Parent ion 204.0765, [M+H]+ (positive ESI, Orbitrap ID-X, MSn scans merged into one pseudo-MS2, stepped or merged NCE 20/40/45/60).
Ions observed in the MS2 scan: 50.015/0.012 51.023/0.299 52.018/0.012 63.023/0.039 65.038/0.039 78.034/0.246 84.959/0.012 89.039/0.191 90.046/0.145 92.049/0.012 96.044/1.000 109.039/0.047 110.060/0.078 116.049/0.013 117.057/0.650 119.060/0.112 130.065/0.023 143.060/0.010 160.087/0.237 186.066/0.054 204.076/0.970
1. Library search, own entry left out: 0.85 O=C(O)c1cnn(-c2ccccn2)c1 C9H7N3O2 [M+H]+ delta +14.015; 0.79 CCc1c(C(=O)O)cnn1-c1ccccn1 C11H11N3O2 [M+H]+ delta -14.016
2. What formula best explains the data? C10H9N3O2
3. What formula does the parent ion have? C10H10N3O2+
4. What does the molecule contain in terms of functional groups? carboxylic acid, pyridine, pyrazole
5. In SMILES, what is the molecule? Cc1c(C(=O)O)cnn1-c1ccccn1
